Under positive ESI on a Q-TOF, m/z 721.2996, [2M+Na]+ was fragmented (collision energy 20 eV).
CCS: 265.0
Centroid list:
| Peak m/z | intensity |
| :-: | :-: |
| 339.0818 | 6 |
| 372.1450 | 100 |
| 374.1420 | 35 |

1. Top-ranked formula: C18H24ClN3O2
2. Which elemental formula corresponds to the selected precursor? C36H48Cl2N6NaO4+
3. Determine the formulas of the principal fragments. 372.1450 C18H24ClN3NaO2+
